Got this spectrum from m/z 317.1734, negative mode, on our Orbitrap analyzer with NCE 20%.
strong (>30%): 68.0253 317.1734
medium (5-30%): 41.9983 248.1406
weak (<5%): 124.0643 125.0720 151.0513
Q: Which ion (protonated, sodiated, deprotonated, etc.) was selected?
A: [M-H]-
Q: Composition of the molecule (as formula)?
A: C15H22N6O2
Q: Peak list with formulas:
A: 248.1406 C13H18N3O2-, 151.0513 C7H7N2O2-, 124.0643 C6H8N2O-, 68.0253 C2H2N3-, 41.9983 CNO-
Q: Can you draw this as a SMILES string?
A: CC(C)c1cc(NC(=O)N2CCC(Cn3ccnn3)CC2)no1
